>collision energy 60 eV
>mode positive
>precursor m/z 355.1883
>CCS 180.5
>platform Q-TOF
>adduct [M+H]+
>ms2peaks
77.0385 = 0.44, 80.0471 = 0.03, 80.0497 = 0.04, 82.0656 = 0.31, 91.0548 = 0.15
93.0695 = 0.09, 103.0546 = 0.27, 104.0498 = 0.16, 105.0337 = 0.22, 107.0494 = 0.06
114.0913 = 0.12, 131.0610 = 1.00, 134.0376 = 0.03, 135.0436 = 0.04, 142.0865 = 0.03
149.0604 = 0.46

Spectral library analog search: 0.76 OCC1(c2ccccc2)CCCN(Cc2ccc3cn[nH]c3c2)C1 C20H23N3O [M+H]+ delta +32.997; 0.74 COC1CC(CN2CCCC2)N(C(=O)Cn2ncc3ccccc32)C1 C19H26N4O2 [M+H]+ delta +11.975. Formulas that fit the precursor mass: C18H22N6O2 (+1.7 ppm), C23H24F2O (+4.2 ppm), C13H28FN4O4P (-6.2 ppm), C19H31O2PS (+7.9 ppm); 52 CHNOPSFCl formulas within 10 ppm. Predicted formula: C18H22N6O2. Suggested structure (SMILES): COC1CC(Cn2ccc(N)n2)N(C(=O)Cn2ncc3ccccc32)C1.
